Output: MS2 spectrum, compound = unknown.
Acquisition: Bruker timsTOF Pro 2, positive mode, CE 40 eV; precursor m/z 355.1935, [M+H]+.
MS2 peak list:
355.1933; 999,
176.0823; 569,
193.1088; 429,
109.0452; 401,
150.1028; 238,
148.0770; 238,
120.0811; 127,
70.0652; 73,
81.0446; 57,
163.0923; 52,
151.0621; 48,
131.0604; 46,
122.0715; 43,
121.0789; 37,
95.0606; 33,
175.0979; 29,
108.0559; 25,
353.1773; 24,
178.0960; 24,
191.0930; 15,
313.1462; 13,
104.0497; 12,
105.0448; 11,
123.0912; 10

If [M+H]+ is correct, the neutral compound is 355.1935 - 1.0073 = 354.1862 Da.
Of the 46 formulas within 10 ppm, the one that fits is C20H23FN4O (+1.8 ppm, RDBE 11).
Product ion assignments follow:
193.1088 C9H13N4O+, loss of C11H11F
176.0823 C9H10N3O+, loss of C11H14FN
163.0923 C11H12F+, loss of C9H12N4O
150.1028 C8H12N3+, loss of C12H12FNO
109.0452 C7H6F+, loss of C13H18N4O; fluorobenzyl
81.0446 C4H5N2+, loss of C16H19FN2O
70.0652 C4H8N+, loss of C16H16FN3O; pyrrolinium (proline/pyrrolidine immonium)
Note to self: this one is O=C(NC1CCC(c2ccc(F)cc2)C1)c1ccc(N2CCCC2)nn1, C20H23FN4O.
